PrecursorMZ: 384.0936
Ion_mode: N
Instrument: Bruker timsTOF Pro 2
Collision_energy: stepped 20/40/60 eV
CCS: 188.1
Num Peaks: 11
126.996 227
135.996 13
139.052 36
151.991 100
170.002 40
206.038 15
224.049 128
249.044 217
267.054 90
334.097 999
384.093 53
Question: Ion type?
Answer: [M-H]-
Question: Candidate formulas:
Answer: C17H18ClF2N3O3 (+1.0 ppm), C20H20ClN3OS (-1.8 ppm), C17H21Cl2F4N (+5.6 ppm), C25H17ClFN (-6.4 ppm); 142 CHNOPSFCl formulas within 10 ppm
Question: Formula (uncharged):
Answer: C17H18ClF2N3O3
Question: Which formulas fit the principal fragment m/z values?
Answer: 334.097 C16H17ClN3O3-, 224.049 C11H11ClNO2-, 170.002 C7H5ClNO2-
Question: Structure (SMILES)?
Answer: CC(C)C(NC(=O)c1cc(Cl)ccc1OC(F)F)c1nc(C2CC2)no1
Question: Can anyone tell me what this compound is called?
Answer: 5-chloro-N-[1-(3-cyclopropyl-1,2,4-oxadiazol-5-yl)-2-methylpropyl]-2-(difluoromethoxy)benzamide
